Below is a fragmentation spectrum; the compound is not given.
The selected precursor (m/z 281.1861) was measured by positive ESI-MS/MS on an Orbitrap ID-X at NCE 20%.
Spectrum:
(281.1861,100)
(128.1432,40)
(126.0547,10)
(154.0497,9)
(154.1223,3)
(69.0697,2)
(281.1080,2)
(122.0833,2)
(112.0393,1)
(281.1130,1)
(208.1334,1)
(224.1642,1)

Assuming [M+H]+, what neutral mass results? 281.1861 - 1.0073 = 280.1788 Da.
6 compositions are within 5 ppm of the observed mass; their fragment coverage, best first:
C15H24N2O3 +0.5 ppm, 99%
C13H26F2N2S +1.2 ppm, 74%
C9H25N6O2P +4.2 ppm, 68%
C8H24N8OS -2.0 ppm, 63%
C10H25ClN6O +3.5 ppm, 63%
In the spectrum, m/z 126.0547 is attributed to C6H8NO2+ from C15H24N2O3, which C13H26F2N2S cannot reproduce.
Top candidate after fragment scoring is C15H24N2O3 at +0.5 ppm with RDBE 5.
Here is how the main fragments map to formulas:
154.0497 C7H8NO3+, loss of C8H17N
128.1432 C8H18N+, loss of C7H7NO3
126.0547 C6H8NO2+, loss of C9H17NO
Substructures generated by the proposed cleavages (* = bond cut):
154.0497 *C(=O)CCc1cc(OC)no1
128.1432 *N1CCCC(CC)CC1
126.0547 *CCc1cc(OC)no1
Output: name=1-(4-ethylazepan-1-yl)-3-(3-methoxy-1,2-oxazol-5-yl)propan-1-one; formula=C15H24N2O3; smiles=CCC1CCCN(C(=O)CCc2cc(OC)no2)CC1
